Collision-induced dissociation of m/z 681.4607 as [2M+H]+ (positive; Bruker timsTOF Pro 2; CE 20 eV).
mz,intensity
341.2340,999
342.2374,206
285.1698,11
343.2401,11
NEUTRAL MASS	340.2263
FORMULA	C20H28N4O
FRAGMENTS	341.2340 C20H29N4O+
SMILES	CC1(C)CCN(C(=O)c2ncn(C(C)(C)C)n2)CC1c1ccccc1
NAME	1-(1-tert-butyl-1H-1,2,4-triazole-3-carbonyl)-4,4-dimethyl-3-phenylpiperidine
